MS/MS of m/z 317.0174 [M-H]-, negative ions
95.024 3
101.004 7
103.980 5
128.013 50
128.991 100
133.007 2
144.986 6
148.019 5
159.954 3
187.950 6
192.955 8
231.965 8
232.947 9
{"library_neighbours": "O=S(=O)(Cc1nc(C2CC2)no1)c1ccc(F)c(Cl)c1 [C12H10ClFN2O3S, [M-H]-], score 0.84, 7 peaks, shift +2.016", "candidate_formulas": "C12H12ClFN2O3S (+1.8 ppm), C10H8F2N4O4S (+3.9 ppm), C13H5ClF2N6 (+4.6 ppm), C9H7F5N2O5 (-8.9 ppm), C7H10ClF3N6OS (-9.6 ppm); 94 CHNOPSFCl formulas within 10 ppm", "formula": "C12H12ClFN2O3S", "fragments": "192.955 C6H3ClFO2S-, 128.991 C6H3ClF-, 95.024 C4H3N2O-", "groups": "sulfone; benzene ring; aryl fluoride; aryl chloride", "smiles": "CCCc1noc(CS(=O)(=O)c2ccc(F)c(Cl)c2)n1", "instrument": "Bruker timsTOF Pro 2", "collision_energy": "60 eV", "ccs": "165.9"}
